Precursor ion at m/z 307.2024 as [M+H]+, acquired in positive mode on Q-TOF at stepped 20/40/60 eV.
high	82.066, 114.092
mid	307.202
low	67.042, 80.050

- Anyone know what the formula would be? C17H26N2O3
- Functional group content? amide, methoxy, tertiary amine, benzene ring, pyrrolidine
- Connectivity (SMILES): O(C)C1CC(C(=O)NCCc2cc(C)ccc2OC)N(C)C1
